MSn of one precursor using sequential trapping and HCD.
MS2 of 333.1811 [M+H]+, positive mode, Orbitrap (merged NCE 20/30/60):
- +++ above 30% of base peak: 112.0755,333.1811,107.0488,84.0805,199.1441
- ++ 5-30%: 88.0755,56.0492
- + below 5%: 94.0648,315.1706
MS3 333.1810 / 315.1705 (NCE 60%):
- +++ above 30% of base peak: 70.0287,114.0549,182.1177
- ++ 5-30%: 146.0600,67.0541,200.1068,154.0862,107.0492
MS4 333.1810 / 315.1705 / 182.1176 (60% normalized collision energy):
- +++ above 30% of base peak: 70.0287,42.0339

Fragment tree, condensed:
C18H25N2O4+, minus H2O gives C18H23N2O3+, minus C8H7NO gives C10H16NO2+
1. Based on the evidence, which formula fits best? C18H24N2O4
2. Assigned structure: O=C(Cc1cccc(O)c1)N1CCC(C(=O)N2CCOCC2)CC1
